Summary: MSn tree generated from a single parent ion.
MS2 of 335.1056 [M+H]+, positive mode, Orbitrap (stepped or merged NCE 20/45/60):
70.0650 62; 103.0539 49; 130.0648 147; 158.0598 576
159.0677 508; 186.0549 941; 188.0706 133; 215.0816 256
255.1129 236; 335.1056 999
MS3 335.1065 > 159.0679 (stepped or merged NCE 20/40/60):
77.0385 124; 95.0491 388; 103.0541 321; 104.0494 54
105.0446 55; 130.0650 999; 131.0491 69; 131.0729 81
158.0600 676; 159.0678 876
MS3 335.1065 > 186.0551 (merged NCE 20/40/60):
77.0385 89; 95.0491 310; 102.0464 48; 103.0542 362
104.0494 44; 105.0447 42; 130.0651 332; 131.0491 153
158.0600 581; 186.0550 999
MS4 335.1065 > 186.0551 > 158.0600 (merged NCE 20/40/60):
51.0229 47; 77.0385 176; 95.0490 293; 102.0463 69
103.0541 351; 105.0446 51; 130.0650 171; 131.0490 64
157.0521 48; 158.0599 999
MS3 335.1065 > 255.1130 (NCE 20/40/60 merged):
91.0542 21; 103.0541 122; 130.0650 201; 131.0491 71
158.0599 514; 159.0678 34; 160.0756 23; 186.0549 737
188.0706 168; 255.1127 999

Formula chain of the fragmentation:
C16H19N2O4S+ -(C6H10NO3S)-> C10H9NO+
C16H19N2O4S+ -(C5H11NO2S)-> C11H8NO2+ -(CO)-> C10H8NO+
C16H19N2O4S+ -(CH4O2S)-> C15H15N2O2+
1. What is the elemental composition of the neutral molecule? C16H18N2O4S
2. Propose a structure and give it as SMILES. Cc1nc(-c2ccco2)ccc1C(=O)N1CCC(S(C)(=O)=O)C1
